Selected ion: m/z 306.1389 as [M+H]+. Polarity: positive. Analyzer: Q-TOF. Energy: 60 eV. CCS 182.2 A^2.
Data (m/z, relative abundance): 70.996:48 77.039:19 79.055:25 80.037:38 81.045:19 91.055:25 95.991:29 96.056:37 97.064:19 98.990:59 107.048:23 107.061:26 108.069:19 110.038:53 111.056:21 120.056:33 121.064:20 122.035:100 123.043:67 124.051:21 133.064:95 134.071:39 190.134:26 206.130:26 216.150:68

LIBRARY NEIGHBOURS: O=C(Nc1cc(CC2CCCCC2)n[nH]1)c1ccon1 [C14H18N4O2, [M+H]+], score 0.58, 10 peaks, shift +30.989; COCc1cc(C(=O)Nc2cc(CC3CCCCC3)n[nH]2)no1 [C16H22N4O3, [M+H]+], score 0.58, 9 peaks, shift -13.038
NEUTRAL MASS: 305.1310
CANDIDATE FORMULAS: C14H25ClNO2P (+1.6 ppm), C11H20FN5O2S (-1.8 ppm), C14H19N5OS (+1.9 ppm), C19H16FN3 (-3.9 ppm), C15H20N3O2P (+7.6 ppm); 28 CHNOPSFCl formulas within 10 ppm
FORMULA: C14H19N5OS
PRECURSOR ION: C14H20N5OS+
FRAGMENTS: 123.043 C5H5N3O+; 122.035 C5H4N3O+; 120.056 C6H6N3+; 96.056 C4H6N3+; 80.037 C4H4N2+
SMILES: Cc1nnsc1C(=O)Nc1cc(CC2CCCCC2)n[nH]1
NAME: N-[3-(cyclohexylmethyl)-1H-pyrazol-5-yl]-4-methyl-1,2,3-thiadiazole-5-carboxamide
